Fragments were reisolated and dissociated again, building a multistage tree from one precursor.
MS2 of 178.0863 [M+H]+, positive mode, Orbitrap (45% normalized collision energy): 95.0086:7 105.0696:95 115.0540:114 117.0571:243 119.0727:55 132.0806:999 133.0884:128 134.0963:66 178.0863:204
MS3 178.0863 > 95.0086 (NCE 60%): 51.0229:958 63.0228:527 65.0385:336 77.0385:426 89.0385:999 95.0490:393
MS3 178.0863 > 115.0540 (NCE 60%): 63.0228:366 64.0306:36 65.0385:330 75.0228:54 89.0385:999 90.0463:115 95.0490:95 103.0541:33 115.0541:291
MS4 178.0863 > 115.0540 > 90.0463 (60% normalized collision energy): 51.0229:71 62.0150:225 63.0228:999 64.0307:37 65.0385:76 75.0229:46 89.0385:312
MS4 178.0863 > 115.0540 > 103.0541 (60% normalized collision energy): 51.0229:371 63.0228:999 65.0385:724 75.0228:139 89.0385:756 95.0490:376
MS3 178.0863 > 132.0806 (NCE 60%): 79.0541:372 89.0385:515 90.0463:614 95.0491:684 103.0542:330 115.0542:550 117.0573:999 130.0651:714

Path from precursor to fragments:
C10H12NO2+ -(CH5NO2)-> C9H7+ -(C2H)-> C7H6+
C10H12NO2+ -(CH5NO2)-> C9H7+ -(C)-> C8H7+
C10H12NO2+ -(CH2O2)-> C9H10N+
- Which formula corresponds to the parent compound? C10H11NO2
- Annotation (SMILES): O=C(O)Cc1ccc2c(c1)NCC2
